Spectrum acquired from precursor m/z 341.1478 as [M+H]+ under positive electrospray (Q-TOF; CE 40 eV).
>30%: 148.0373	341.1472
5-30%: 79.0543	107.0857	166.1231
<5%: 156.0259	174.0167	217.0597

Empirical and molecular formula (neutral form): C17H19F3N2O2. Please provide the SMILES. FC(F)(F)c1cnccc1C(=O)N1CCOC2(CC3CCC2C3)C1.
